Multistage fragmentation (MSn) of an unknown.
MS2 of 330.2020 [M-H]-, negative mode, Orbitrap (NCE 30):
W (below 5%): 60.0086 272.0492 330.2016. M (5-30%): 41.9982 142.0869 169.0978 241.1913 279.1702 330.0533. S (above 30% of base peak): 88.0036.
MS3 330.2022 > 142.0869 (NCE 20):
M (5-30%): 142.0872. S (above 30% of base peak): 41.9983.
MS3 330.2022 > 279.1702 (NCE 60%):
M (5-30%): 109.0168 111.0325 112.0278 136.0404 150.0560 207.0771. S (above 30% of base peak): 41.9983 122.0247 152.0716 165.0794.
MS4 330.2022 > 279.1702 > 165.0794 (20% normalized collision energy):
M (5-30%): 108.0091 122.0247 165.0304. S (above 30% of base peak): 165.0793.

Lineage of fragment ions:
C15H28N3O5- -(C8H16N2O3)-> C7H12NO2-
C15H28N3O5- -(H5NO2)-> C15H23N2O3- -(C6H12NO)-> C9H11NO2-
{"formula": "C15H29N3O5", "name": "Marimastat", "smiles": "CNC(=O)C(NC(=O)C(CC(C)C)C(O)C(=O)NO)C(C)(C)C"}
